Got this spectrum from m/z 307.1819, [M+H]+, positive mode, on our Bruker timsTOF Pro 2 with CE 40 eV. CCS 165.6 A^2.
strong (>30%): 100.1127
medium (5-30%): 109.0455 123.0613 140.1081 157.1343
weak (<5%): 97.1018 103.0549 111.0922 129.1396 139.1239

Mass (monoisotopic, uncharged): 306.1744
Elemental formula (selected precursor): C17H24FN2O2+
Peak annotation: 123.0613 C8H8F+; 109.0455 C7H6F+; 100.1127 C6H14N+
Interpret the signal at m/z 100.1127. C6H14N+
Precursor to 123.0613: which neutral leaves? C9H16N2O2
Any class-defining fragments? 109.0455 = fluorobenzyl
Anyone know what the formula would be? C17H23FN2O2
Anyone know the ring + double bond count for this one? 7
Functional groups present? amide; lactam; benzene ring; aryl fluoride
Molecule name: N-(4,4-diethyl-2-oxopyrrolidin-3-yl)-3-(4-fluorophenyl)propanamide
In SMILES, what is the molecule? c1cc(F)ccc1CCC(=O)NC1C(=O)NCC1(CC)CC
